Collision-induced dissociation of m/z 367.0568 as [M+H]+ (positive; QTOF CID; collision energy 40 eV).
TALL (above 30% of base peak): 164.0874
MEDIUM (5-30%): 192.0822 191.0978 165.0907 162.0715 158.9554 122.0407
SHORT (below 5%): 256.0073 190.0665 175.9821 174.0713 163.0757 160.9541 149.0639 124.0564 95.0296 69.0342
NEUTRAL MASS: 366.0492
PRECURSOR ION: C15H17BrFN4O+
FRAGMENTS: 192.0822 C11H11FNO+; 164.0874 C10H11FN+; 162.0715 C10H9FN+; 158.9554 C4H4BrN2+; 122.0407 C7H5FN+
FORMULA: C15H16BrFN4O
RDBE: 9
GROUPS: amide; aniline nitrogen; benzene ring; pyrrolidine; pyrazole; aryl fluoride; aryl bromide
SMILES: O=C(NCc1[nH]ncc1Br)C1CCN(c2ccccc2F)C1
